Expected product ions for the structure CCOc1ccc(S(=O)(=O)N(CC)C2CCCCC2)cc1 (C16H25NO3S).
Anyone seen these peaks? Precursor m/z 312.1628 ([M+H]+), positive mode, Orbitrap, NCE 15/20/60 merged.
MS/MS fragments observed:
Abundant (over 30%):
185.0266 [C8H9O3S+]	230.0845 [C10H16NO3S+]
Less abundant (5 to 30%):
65.0382 [C5H5+]	91.0539 [C7H7+]	95.0488 [C6H7O+]	109.0281	139.0751
